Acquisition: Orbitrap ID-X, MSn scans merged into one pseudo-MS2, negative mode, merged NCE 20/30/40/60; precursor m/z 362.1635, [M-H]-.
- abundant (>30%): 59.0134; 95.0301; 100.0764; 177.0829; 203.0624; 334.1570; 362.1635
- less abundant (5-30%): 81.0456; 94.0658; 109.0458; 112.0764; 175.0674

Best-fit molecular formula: C17H22FN5O3. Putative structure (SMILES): Cc1c(NC(=O)N2CC(C)OC(CO)C2)nnn1Cc1cccc(F)c1.
